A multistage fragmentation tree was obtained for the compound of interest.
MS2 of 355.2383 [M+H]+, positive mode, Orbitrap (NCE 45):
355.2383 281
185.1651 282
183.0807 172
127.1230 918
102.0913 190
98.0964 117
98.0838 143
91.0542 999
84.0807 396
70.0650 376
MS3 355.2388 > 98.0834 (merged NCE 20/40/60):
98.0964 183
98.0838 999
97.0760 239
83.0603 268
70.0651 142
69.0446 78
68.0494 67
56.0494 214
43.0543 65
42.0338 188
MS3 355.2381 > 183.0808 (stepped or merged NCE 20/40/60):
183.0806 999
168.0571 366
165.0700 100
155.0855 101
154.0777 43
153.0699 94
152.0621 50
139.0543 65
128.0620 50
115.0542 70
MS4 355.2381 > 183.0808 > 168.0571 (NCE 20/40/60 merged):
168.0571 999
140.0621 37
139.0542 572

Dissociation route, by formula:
C22H31N2O2+ -(C17H21O2)-> C5H10N2+
C22H31N2O2+ -(C9H20N2O)-> C13H11O+ -(CH3)-> C12H8O+
Formula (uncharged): C22H30N2O2. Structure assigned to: 3-{4-[3-([1,1'-biphenyl]-2-yloxy)propyl]-1-piperazinyl}-1-propanol. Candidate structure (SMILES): C(CO)CN1CCN(CCCOc2ccccc2-c2ccccc2)CC1.
